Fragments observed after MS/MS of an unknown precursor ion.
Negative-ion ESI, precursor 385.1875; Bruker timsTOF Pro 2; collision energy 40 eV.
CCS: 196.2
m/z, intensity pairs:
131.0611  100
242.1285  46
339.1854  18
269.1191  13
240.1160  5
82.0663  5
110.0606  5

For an [M+HCOO]- ion, the uncharged species has mass 385.1875 - 44.9982 = 340.1893 Da.
Of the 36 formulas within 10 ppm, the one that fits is C19H24N4O2 (-1.8 ppm, RDBE 10).
Taking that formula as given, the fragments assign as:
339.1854 C19H23N4O2-, loss of formic acid from the adduct (CH2O2)
242.1285 C14H16N3O-, loss of C6H9NO3
240.1160 C14H14N3O-, loss of C6H11NO3
131.0611 C8H7N2-, loss of C12H18N2O4
110.0606 C6H8NO-, loss of C14H17N3O3
82.0663 C5H8N-, loss of C15H17N3O4
Formula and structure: C19H24N4O2; Cc1cn2ccc(C(=O)N3CCCC(C(=O)NCC4CC4)C3)cc2n1
Heads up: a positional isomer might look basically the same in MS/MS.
